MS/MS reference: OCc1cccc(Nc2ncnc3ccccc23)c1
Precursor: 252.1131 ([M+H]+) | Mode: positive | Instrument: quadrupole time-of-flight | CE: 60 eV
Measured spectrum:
77.039 (100), 89.039 (53), 156.056 (50), 102.034 (46), 129.045 (43), 220.087 (38), 232.088 (31), 205.077 (18), 206.082 (13), 151.055 (13), 219.080 (12), 118.053 (11)
